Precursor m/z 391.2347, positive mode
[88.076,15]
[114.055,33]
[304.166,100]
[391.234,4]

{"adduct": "[M+H]+", "candidate_formulas": "C17H31FN4O5 (-1.1 ppm), C20H30N4O4 (+1.8 ppm), C25H30N2O2 (-8.5 ppm), C16H34N6OS2 (+9.9 ppm); 48 CHNOPSFCl formulas within 10 ppm", "formula": "C20H30N4O4", "precursor_ion": "C20H31N4O4+", "fragments": "304.166 C16H22N3O3+, 114.055 C5H8NO2+, 88.076 C4H10NO+", "rdbe": "8", "smiles": "CC(c1ccccc1)C(CNC(=O)N1CCOCC1)NC(=O)N1CCOCC1", "instrument": "Bruker timsTOF Pro 2", "collision_energy": "20 eV", "ccs": "195.9"}
